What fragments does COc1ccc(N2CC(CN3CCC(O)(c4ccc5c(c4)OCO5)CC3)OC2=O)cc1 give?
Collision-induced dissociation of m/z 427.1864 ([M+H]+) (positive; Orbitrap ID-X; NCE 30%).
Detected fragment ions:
44.0496[0.74]
70.0652[0.18]
114.0913[0.06]
136.0755[0.04]
138.0913[0.07]
150.0916[1.00]
162.0913[0.03]
175.0759[0.10]
187.0757[0.04]
192.0660[0.05]
218.1182[0.28]
235.1083[0.84]
242.1184[0.13]
427.1866[0.04]
